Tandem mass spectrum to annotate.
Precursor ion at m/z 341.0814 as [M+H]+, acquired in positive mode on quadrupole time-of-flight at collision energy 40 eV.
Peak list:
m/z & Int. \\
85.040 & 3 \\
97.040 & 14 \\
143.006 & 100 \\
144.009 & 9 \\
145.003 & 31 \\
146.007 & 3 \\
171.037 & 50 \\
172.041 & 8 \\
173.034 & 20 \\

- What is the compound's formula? C14H14ClFN4O3
- Inferred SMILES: C(C(=O)NC(C)(C)c1cccc(Cl)c1F)n1cc(C(=O)O)nn1
- Record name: 1-({[2-(3-chloro-2-fluorophenyl)propan-2-yl]carbamoyl}methyl)-1H-1,2,3-triazole-4-carboxylic acid
